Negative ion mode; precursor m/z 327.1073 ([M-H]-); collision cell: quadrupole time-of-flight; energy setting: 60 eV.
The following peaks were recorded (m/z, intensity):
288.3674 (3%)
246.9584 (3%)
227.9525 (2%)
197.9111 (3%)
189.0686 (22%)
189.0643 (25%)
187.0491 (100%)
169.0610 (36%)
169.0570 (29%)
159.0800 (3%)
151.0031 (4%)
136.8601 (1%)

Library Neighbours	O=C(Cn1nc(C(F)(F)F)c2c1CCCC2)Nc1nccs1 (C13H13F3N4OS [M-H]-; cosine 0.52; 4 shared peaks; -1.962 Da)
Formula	C14H15F3N4O2
Fragments	189.0643 C8H8F3N2-; 187.0491 C8H6F3N2-; 169.0570 C8H7F2N2-
Name	N-[(1,2-oxazol-5-yl)methyl]-2-[3-(trifluoromethyl)-4,5,6,7-tetrahydro-1H-indazol-1-yl]acetamide
Smiles	O=C(Cn1nc(C(F)(F)F)c2c1CCCC2)NCc1ccno1
